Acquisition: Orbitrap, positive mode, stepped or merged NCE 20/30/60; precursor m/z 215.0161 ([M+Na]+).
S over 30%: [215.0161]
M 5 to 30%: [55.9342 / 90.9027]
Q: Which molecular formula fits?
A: C6H8O7
